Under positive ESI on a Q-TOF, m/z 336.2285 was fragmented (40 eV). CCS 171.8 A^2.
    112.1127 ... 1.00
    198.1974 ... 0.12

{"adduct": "[M+H]+", "candidate_formulas": "C18H29N3O3 (+1.0 ppm), C13H30ClN7O (+3.5 ppm), C16H34NO4P (-3.9 ppm), C16H26FN7 (-6.4 ppm); 16 CHNOPSFCl formulas within 10 ppm", "formula": "C18H29N3O3", "fragments": "198.1974 C11H24N3+, 112.1127 C7H14N+", "smiles": "CN1CCCCC1CN1CCN(C(=O)C2(C(=O)O)CC=CC2)CC1"}
